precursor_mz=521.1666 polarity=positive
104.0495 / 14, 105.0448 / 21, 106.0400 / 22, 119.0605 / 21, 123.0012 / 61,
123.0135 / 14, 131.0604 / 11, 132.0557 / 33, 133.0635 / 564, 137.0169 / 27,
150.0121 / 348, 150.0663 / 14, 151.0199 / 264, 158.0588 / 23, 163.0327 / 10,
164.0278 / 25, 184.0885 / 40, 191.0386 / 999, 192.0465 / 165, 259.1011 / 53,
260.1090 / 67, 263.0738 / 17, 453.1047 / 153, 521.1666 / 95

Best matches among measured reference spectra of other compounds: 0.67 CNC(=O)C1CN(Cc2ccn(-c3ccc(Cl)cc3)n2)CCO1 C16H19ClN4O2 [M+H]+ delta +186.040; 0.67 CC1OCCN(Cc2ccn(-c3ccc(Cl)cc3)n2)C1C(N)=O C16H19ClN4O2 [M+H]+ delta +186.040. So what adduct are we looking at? [M+H]+. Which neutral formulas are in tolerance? C14H31Cl2N10O5P (-0.1 ppm), C27H22F6N2O2 (+1.5 ppm), C27H28N4O3S2 (-1.8 ppm), C25H35Cl2FO4S (-4.6 ppm); 254 CHNOPSFCl formulas within 5 ppm. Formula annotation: C27H28N4O3S2. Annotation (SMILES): Cc1cc(OCc2nnc(SC3CCCC3)n2-c2cccnc2)ccc1-c1ccc(S(C)(=O)=O)cc1. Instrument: Orbitrap ID-X. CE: stepped or merged NCE 20/30/60.
